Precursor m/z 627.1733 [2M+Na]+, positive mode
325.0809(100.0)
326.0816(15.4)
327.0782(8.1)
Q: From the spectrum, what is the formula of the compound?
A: C10H17F3N2O3S
Q: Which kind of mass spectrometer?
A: Bruker timsTOF Pro 2
Q: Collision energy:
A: 40 eV
Q: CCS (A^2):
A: 220.2
